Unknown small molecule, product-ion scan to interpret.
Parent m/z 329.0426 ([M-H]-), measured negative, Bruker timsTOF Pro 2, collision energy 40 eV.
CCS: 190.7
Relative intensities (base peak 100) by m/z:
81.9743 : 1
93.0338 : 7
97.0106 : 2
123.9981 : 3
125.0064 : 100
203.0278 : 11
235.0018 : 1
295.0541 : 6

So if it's [M-H]-, the molecule itself is 329.0426 + 1.0073 = 330.0499 Da.
Elemental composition C16H14N2O2S2 (+0.6 ppm, RDBE 11), picked from 107 formulas within 10 ppm.
Top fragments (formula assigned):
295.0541 C16H11N2O2S-, loss of hydrogen sulfide (H2S)
203.0278 C10H7N2OS-, loss of C6H6OS
125.0064 C6H5OS-, loss of C10H8N2OS
93.0338 C6H5O-, loss of C10H8N2OS2
The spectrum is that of 2-(2,3-dihydro-1,4-benzoxathiin-2-yl)-5,6-dimethyl-3H,4H-thieno[2,3-d]pyrimidin-4-one, C16H14N2O2S2, SMILES Cc1sc2nc(C3CSc4ccccc4O3)[nH]c(=O)c2c1C.
